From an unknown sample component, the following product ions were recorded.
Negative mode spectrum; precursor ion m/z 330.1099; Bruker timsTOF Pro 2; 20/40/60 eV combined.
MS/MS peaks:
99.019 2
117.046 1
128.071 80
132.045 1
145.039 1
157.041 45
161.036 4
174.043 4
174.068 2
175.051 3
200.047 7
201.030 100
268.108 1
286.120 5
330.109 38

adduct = [M-H]-
neutral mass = 331.1168
fragments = 201.030 C10H5N2O3-; 157.041 C9H5N2O-; 128.071 C6H10NO2-
formula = C16H17N3O5
groups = carboxylic acid, amide, benzene ring, pyrrolidine, pyrimidine
smiles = CC1(C(=O)O)CCN(C(=O)Cn2c(=O)[nH]c3ccccc3c2=O)C1
